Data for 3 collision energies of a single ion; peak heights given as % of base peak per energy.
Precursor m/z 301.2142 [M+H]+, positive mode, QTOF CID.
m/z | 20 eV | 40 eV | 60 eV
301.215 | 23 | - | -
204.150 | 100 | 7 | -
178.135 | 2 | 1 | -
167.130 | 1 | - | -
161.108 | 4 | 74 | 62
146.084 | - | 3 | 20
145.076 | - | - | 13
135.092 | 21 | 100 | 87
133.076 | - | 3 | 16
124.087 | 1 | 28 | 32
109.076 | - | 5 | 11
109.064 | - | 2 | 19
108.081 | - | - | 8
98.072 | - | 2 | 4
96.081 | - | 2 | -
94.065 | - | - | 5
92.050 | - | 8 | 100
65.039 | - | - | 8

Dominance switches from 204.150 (C12H18N3+) to 92.050 (C6H6N+) across the collision energy range.
{"fragments": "204.150 C12H18N3+, 161.108 C10H13N2+, 146.084 C9H10N2+, 145.076 C9H9N2+, 135.092 C8H11N2+, 133.076 C8H9N2+, 124.087 C6H10N3+, 109.076 C6H9N2+", "formula": "C16H24N6", "smiles": "CCc1n[nH]c(C(C)N2CCN(c3cc(C)ccn3)CC2)n1"}
